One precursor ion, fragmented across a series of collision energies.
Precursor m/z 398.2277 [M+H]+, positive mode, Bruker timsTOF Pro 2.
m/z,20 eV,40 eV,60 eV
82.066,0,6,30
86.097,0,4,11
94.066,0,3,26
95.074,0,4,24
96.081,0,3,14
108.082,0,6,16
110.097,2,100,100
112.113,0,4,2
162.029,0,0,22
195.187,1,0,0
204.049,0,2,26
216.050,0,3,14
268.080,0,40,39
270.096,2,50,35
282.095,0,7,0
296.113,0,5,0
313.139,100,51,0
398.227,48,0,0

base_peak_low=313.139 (C13H16F3N6+); base_peak_high=110.097 (C7H12N+)
Annotate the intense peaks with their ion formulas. 313.139 C13H16F3N6+; 270.096 C11H11F3N5+; 268.080 C11H9F3N5+; 216.050 C7H5F3N5+; 204.049 C6H5F3N5+; 110.097 C7H12N+; 108.082 C7H10N+; 96.081 C6H10N+
Assigned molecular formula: C18H26F3N7
Candidate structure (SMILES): CN1CCC(CNc2cc(C(F)(F)F)nc3ncnn23)(N2CCCCC2)CC1
